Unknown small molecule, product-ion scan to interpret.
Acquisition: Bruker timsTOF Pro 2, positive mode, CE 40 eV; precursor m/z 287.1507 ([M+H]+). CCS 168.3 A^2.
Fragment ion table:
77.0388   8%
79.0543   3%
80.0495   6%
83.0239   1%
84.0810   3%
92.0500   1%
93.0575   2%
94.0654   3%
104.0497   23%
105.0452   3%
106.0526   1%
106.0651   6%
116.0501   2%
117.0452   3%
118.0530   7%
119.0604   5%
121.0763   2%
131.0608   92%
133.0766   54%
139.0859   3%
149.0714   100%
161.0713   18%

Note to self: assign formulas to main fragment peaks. 149.0714 C8H9N2O+; 133.0766 C8H9N2+; 131.0608 C8H7N2+
Loss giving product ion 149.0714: C7H10N2O
Top-ranked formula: C15H18N4O2
Calc. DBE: 9
Which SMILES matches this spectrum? Cc1cc(C)n(Cc2noc(C(C)(C)C)n2)c(=O)c1C#N
Name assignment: 1-[(5-tert-butyl-1,2,4-oxadiazol-3-yl)methyl]-4,6-dimethyl-2-oxo-1,2-dihydropyridine-3-carbonitrile
